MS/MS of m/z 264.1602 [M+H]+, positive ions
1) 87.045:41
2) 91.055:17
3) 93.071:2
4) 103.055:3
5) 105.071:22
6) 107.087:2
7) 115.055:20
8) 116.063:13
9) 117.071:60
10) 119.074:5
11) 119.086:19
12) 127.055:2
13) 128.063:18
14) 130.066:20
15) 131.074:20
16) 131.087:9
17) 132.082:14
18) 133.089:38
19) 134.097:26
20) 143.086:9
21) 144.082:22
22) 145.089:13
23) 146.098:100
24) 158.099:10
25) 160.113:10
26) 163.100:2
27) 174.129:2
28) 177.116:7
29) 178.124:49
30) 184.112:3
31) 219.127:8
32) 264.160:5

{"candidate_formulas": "C15H21NO3 (+3.0 ppm), C9H22N5O2P (+6.9 ppm), C8H18FN7O2 (+8.8 ppm), C12H25NO3S (-9.8 ppm); 9 CHNOPSFCl formulas within 10 ppm", "formula": "C15H21NO3", "fragments": "178.124 C11H16NO+, 146.098 C10H12N+, 133.089 C9H11N+, 117.071 C9H9+, 87.045 C4H7O2+", "smiles": "Cc1ccccc1C1CN(CCCC(=O)O)CCO1", "instrument": "Bruker timsTOF Pro 2", "collision_energy": "40 eV", "ccs": "162.7"}
